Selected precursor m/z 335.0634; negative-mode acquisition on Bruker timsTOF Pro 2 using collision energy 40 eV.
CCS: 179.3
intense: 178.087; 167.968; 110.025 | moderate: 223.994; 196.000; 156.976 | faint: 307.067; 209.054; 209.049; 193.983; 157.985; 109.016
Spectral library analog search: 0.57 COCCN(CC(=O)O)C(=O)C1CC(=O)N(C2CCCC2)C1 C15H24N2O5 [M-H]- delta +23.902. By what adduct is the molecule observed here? [M-H]-. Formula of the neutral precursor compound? C16H17ClN2O2S. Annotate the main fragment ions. 178.087 C10H12NO2-, 167.968 C7H3ClNS-, 110.025 C5H4NO2-. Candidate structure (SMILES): S1c2ccc(Cl)cc2N2C(=O)CCC12C(=O)NC1CCCC1.
